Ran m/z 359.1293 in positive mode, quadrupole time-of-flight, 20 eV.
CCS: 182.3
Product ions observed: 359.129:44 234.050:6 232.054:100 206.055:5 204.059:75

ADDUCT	[M+H]+
FORMULA	C16H18N6O2S
SMILES	Cc1noc(C(C)NC(=O)C2CCCN2c2ncnc3sccc23)n1
